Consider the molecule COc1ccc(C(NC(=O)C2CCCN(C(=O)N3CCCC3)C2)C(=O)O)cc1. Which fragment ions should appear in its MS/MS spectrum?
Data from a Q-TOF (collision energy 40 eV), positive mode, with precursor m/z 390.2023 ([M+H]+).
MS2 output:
<84.0818, 8>[C5H10N+] <98.0607, 56>[C5H8NO+] <109.0656, 12>[C7H9O+] <127.0877, 6>[C6H11N2O+] <136.0763, 54>[C8H10NO+] <137.0606, 36>[C8H9O2+] <155.0825, 6>[C7H11N2O2+] <162.0560, 9>[C9H8NO2+] <165.0554, 100>[C9H9O3+] <181.1343, 19>[C10H17N2O+] <209.1295, 61>[C11H17N2O2+]
Collision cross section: 193.7
